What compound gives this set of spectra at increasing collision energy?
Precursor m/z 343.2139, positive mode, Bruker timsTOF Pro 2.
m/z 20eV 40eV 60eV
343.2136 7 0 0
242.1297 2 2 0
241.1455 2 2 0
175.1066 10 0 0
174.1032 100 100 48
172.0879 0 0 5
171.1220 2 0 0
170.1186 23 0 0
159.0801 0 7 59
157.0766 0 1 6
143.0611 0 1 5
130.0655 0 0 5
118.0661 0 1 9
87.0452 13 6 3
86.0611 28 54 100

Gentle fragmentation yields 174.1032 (C10H12N3+) as the main ion, while stronger fragmentation makes 86.0611 (C4H8NO+) the main ion.
Question: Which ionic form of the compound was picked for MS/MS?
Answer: [M+H]+
Question: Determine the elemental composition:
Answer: C19H26N4O2
Question: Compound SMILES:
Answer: CN(C(=O)CCCNC(=O)C(C)(C)C)c1cc(-c2ccccc2)[nH]n1
